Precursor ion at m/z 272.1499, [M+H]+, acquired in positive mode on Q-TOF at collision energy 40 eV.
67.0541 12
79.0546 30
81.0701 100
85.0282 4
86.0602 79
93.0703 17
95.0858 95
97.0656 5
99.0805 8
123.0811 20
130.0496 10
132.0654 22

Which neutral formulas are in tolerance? C9H17F4N5 (+2.3 ppm), C13H21NO5 (+2.4 ppm), C14H17N5O (-2.5 ppm); 13 CHNOPSFCl formulas within 10 ppm. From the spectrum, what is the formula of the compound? C13H21NO5. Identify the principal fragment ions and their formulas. 132.0654 C5H10NO3+, 123.0811 C8H11O+, 95.0858 C7H11+, 93.0703 C7H9+, 86.0602 C4H8NO+, 81.0701 C6H9+, 79.0546 C6H7+, 67.0541 C5H7+. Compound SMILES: CC1CCC(CCC(=O)N2CCOCC2C(=O)O)O1.
